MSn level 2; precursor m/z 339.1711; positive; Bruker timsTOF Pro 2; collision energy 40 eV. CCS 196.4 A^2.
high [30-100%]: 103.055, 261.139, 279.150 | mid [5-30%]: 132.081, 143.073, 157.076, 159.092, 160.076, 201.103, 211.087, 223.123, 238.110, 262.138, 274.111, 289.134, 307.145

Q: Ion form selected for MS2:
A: [M+H]+
Q: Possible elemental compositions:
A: C20H22N2O3 (+2.3 ppm), C14H24F2N2O5 (-4.4 ppm), C16H26F3O2P (+4.6 ppm), C13H27FN4OS2 (+8.3 ppm), C10H26N8OS2 (-9.7 ppm); 45 CHNOPSFCl formulas within 10 ppm
Q: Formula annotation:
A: C20H22N2O3
Q: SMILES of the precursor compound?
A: c1ccccc1C(C)(OC)C(=O)Nc1ccc2c(c1)CCCC(=O)N2
